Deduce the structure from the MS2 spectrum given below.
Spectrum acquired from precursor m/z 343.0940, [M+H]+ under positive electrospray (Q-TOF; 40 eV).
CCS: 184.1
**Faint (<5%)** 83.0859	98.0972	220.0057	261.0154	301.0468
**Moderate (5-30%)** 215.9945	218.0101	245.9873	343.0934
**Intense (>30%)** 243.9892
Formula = C18H18N2OS2
Smiles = CC1CCC(C)N1C(=O)c1ccc(-c2nc3ccccc3s2)s1
